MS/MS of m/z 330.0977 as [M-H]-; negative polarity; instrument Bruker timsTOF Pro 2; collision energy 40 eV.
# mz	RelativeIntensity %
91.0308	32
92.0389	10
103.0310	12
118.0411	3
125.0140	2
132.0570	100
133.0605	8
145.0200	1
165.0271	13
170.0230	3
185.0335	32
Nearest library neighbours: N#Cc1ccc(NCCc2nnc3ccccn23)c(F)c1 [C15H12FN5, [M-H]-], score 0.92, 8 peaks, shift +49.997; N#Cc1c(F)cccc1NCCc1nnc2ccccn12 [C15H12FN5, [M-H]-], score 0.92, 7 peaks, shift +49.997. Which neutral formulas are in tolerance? C16H12F3N5 (+1.5 ppm), C8H19F2N7OS2 (-3.3 ppm), C18H13N5O2 (-5.9 ppm), C14H22Cl2F3N (-9.6 ppm); 62 CHNOPSFCl formulas within 10 ppm. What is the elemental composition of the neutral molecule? C16H12F3N5. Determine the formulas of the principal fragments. 185.0335 C8H4F3N2-, 165.0271 C8H3F2N2-, 132.0570 C7H6N3-. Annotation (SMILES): N#Cc1cc(C(F)(F)F)ccc1NCCc1nnc2ccccn12.
